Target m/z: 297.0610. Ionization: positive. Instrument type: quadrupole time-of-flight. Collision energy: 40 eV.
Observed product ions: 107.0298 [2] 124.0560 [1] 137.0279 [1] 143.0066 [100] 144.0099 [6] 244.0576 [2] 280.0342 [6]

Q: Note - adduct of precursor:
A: [M+H]+
Q: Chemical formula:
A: C14H11ClF2N2O
Q: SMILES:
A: c1(C(N)=O)ccc(NCc2ccc(Cl)c(F)c2)cc1F
